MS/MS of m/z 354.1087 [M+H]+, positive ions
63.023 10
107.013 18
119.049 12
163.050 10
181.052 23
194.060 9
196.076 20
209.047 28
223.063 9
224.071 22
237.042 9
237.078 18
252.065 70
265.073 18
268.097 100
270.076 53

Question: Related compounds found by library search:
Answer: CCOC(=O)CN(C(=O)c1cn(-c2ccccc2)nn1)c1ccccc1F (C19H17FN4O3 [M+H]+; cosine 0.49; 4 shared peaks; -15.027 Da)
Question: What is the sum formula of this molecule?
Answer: C18H15N3O5
Question: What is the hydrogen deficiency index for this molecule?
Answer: 13
Question: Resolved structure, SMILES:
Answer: COc1cccc(-c2c(C(=O)O)nnn2-c2ccc3c(c2)OCCO3)c1
Question: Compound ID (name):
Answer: 1-(2,3-dihydro-1,4-benzodioxin-6-yl)-5-(3-methoxyphenyl)-1H-1,2,3-triazole-4-carboxylic acid
Question: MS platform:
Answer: Orbitrap ID-X
Question: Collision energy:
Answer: NCE 60
